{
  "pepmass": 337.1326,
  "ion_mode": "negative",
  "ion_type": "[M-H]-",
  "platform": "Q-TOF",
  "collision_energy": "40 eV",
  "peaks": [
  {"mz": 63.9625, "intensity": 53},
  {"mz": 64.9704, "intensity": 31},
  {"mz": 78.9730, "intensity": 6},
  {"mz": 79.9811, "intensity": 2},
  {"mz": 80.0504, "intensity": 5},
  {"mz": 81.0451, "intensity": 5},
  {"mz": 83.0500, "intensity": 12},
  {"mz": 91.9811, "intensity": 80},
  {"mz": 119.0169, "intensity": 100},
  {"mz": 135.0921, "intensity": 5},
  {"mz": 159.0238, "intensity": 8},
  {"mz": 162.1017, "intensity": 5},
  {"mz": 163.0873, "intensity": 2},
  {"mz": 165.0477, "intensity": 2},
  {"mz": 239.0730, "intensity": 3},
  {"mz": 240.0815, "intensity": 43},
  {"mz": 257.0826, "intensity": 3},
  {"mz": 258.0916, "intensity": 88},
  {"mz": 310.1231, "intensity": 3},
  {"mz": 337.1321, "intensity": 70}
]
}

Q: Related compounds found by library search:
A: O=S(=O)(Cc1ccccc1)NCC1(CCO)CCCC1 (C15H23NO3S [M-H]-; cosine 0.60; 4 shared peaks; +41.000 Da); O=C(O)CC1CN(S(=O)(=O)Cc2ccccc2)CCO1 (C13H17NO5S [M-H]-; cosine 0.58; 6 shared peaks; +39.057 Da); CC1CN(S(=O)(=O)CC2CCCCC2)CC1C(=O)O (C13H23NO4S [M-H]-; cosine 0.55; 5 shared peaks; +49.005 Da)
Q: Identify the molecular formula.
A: C15H22N4O3S
Q: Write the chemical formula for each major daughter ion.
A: 258.0916 C10H16N3O3S-, 240.0815 C10H14N3O2S-, 119.0169 C4H7O2S-, 91.9811 CH2NO2S-, 63.9625 O2S-
Q: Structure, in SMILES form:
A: Cn1nccc1C1OCCCC1CNS(=O)(=O)CC1(C#N)CC1
